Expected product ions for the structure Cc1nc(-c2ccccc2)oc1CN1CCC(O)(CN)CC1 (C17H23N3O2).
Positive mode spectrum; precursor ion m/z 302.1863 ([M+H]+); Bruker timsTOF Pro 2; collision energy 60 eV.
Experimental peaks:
104.0501 <100.0>
77.0388 <16.6> [C6H5+]
172.0754 <15.4> [C11H10NO+]
105.0337 <8.5>
Collision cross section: 177.9
